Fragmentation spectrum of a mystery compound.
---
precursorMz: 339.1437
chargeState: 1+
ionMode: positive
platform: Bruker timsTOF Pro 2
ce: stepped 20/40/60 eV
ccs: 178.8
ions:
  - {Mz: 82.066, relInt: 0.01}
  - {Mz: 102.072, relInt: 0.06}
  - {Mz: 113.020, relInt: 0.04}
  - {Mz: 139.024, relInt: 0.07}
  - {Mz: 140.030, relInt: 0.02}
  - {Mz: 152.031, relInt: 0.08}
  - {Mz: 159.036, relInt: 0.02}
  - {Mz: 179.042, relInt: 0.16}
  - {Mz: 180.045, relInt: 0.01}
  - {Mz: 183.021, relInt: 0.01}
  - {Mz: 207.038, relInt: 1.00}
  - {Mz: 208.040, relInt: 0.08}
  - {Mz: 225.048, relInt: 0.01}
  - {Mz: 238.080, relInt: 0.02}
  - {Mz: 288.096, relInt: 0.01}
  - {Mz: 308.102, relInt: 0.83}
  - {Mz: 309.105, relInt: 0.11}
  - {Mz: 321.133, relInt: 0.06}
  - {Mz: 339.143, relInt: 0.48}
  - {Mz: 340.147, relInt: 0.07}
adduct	[M+H]+
formula	C16H17F3N4O
name	{[(2S,4S)-1-[1-(2,6-difluorophenyl)-1H-pyrazole-3-carbonyl]-4-fluoropyrrolidin-2-yl]methyl}(methyl)amine
smiles	CNCC1CC(F)CN1C(=O)c1ccn(-c2c(F)cccc2F)n1
